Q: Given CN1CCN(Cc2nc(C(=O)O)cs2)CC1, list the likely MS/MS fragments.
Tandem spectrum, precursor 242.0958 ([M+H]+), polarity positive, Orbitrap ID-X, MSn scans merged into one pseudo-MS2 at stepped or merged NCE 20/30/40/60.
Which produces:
42.034:38[C2H4N+] 44.979:9 53.039:8[C4H5+] 56.049:3[C3H6N+] 70.065:100[C4H8N+] 83.060:7[C4H7N2+] 85.011:3 97.011:11 97.076:2[C5H9N2+] 98.084:20[C5H10N2+] 113.006:11 113.107:82[C6H13N2+] 114.009:8 141.000:14 142.004:8 242.096:30[C10H16N3O2S+]
